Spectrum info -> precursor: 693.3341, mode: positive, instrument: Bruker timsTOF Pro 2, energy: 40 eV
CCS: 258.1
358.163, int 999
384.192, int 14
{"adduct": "[2M+Na]+", "formula": "C18H25NO5", "fragments": "358.163 C18H25NNaO5+"}
